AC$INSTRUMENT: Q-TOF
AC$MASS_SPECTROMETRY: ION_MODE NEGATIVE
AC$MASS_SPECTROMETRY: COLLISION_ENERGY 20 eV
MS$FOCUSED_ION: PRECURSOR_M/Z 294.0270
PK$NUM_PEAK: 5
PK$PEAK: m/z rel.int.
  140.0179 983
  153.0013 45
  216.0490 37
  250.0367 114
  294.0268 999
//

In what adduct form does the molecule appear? [M-H]-
Possible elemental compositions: C7H10ClF4N3O3 (-1.4 ppm), C13H13NO3S2 (+2.0 ppm), C8H14ClF3NO3P (-3.1 ppm), C7H13ClF3N3O2S (-8.9 ppm); 49 CHNOPSFCl formulas within 10 ppm
Formula: C13H13NO3S2
Fragment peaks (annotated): 250.0367 C12H12NOS2-, 153.0013 C7H5O2S-, 140.0179 C6H6NOS-
Characteristic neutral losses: CO2 (carbon dioxide) to 250.0367
Output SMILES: Cc1cscc1C(=O)NC(CC(=O)O)c1cccs1
